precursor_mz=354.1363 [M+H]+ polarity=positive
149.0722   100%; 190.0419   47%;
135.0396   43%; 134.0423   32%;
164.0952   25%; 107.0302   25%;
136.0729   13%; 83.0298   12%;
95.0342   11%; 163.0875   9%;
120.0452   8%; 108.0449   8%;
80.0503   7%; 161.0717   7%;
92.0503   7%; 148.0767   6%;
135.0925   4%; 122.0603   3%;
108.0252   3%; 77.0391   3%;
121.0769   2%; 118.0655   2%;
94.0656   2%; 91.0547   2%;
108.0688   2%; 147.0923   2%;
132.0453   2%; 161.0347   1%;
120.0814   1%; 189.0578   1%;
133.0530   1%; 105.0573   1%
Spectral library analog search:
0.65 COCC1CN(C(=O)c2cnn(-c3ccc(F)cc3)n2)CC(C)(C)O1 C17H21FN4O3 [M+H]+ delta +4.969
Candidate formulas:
C18H16FN5O2 (+0.6 ppm), C13H19F4N5S (-2.0 ppm), C14H25Cl2N3O3 (+4.9 ppm), C10H20F5N5OS (-5.2 ppm), C14H22ClF2N3O3 (-7.8 ppm); 67 CHNOPSFCl formulas within 10 ppm
Which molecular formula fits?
C18H16FN5O2
Major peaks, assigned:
190.0419 C9H5FN3O+; 108.0449 C6H6NO+; 95.0342 C3H3N4+
Translate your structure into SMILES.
c1cc(-n2ncc(C(=O)Nc3ccc4c(c3)N(C)CCO4)n2)ccc1F
Q: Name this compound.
2-(4-fluorophenyl)-N-(4-methyl-3,4-dihydro-2H-1,4-benzoxazin-6-yl)-2H-1,2,3-triazole-4-carboxamide
Which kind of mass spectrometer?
Bruker timsTOF Pro 2
Which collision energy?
60 eV
Collision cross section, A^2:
186.9
